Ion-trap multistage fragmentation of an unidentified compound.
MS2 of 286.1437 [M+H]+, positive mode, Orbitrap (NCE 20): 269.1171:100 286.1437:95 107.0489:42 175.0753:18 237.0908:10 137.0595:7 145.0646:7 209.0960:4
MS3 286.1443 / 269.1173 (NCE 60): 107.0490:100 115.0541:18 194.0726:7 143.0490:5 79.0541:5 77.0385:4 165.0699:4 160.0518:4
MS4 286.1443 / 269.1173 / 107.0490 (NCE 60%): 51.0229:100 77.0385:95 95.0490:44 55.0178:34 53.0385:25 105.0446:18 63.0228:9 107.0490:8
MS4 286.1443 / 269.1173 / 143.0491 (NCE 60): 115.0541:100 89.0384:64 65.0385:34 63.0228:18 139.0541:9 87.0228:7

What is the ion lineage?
C17H20NO3+, minus H3N gives C17H17O3+, minus C10H10O2 gives C7H7O+
C17H20NO3+, minus H3N gives C17H17O3+, minus C7H10O2 gives C10H7O+
What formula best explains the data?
C17H19NO3
Based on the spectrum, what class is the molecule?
Organoheterocyclic compounds > Isoquinolines and derivatives
SMILES:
COc1cc2c(cc1O)C(Cc1ccc(O)cc1)NCC2
Title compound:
Coclaurine
